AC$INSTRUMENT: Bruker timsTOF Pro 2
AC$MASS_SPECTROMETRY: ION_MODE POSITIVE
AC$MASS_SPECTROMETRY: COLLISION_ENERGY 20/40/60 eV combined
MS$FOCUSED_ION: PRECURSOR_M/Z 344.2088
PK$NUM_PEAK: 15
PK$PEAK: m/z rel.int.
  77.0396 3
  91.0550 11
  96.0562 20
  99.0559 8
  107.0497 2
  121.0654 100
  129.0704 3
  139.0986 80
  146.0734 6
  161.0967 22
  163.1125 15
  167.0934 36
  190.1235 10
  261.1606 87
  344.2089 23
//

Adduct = [M+H]+
Neutral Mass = 343.2008
Precursor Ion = C18H26N5O2+
Fragments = 261.1606 C15H21N2O2+, 167.0934 C7H11N4O+, 161.0967 C11H13O+, 139.0986 C6H11N4+, 121.0654 C8H9O+
Diagnostic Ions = 91.0550 = benzyl/tropylium, 77.0396 = phenyl
Formula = C18H25N5O2
Rdbe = 9
Groups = amide; methoxy; tertiary amine; benzene ring; pyrrolidine
Smiles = O(C)c1ccc(C2CCCN2C(=O)CN(C)Cc2nncn2C)cc1
